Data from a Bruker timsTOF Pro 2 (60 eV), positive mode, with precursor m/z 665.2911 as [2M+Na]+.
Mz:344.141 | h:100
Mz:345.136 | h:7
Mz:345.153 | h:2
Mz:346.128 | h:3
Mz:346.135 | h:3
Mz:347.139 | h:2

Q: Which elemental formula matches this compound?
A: C16H23N3O2S
